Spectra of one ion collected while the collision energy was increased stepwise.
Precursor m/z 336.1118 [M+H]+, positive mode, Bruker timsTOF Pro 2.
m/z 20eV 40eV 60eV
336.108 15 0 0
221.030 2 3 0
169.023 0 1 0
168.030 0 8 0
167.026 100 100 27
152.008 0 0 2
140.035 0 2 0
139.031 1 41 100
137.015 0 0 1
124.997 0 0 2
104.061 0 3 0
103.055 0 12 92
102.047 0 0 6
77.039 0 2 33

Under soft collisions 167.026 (C9H8ClO+) leads; under hard collisions 139.031 (C8H8Cl+) leads.
FRAGMENTS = 167.026 C9H8ClO+, 139.031 C8H8Cl+, 103.055 C8H7+, 77.039 C6H5+
FORMULA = C16H18ClN3O3
SMILES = Cc1cc(C(=O)N2CCC(c3n[nH]c(=O)o3)CC2)c(C)cc1Cl
NAME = 5-[1-(4-chloro-2,5-dimethylbenzoyl)piperidin-4-yl]-2,3-dihydro-1,3,4-oxadiazol-2-one
